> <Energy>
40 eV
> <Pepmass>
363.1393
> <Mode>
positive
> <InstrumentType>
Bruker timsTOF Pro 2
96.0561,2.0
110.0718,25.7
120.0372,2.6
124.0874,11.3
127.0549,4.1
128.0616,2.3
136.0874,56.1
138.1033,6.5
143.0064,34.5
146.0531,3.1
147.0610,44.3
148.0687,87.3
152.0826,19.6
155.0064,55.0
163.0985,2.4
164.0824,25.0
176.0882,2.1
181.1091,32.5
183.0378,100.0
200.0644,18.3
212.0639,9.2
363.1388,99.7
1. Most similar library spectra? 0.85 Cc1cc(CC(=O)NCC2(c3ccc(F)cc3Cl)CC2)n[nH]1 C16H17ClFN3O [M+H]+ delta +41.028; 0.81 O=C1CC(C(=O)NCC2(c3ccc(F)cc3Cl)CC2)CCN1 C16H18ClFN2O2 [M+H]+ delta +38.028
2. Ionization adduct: [M+H]+
3. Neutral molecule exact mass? 362.1310
4. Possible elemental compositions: C18H20ClFN4O (+2.9 ppm), C14H24FN4O2PS (-5.9 ppm), C13H22F4N2O3S (+9.1 ppm); 102 CHNOPSFCl formulas within 10 ppm
5. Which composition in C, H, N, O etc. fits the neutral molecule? C18H20ClFN4O
6. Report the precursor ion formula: C18H21ClFN4O+
7. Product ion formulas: 183.0378 C10H9ClF+, 181.1091 C8H13N4O+, 155.0064 C8H5ClF+, 148.0687 C10H9F+, 147.0610 C10H8F+, 143.0064 C7H5ClF+, 136.0874 C7H10N3+, 110.0718 C5H8N3+
8. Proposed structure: Cc1nnc2n1CC(C(=O)NCC1(c3ccc(F)cc3Cl)CC1)CC2
